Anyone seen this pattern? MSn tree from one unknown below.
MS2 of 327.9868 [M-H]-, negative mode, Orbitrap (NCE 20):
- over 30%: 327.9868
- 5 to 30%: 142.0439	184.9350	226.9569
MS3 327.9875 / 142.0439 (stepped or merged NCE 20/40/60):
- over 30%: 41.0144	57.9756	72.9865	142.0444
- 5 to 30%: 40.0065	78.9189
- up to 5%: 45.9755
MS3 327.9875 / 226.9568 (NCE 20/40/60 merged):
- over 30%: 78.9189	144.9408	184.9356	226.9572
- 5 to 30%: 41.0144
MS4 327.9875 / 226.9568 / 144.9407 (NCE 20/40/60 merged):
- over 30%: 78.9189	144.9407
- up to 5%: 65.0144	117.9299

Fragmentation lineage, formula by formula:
C10H11BrN5OS-, minus C5H3BrN2O gives C5H8N3S-
What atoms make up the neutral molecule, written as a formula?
C10H12BrN5OS
Propose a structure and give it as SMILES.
CC(C)c1nnc(NC(=O)Cn2cc(Br)cn2)s1
